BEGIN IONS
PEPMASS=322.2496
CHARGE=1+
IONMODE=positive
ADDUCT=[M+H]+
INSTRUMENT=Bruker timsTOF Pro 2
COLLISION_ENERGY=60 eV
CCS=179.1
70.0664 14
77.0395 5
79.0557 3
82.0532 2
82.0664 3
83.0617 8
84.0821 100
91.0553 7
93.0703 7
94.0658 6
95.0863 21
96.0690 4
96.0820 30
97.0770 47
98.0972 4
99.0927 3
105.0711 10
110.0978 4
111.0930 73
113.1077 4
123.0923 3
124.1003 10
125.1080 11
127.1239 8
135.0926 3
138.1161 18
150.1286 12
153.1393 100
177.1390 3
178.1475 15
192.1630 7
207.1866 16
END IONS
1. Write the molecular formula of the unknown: C18H31N3O2
2. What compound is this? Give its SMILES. CC(C(=O)N1CCOCC1)N1CCN(CC2CC=CCC2)CC1
